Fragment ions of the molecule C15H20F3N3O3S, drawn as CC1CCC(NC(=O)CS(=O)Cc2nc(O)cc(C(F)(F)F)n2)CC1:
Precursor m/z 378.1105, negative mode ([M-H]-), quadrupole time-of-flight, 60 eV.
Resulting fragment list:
(206.984 3) = C6H2F3N2OS-; (177.028 100) = C6H4F3N2O-; (176.020 6); (136.002 22); (65.998 2)
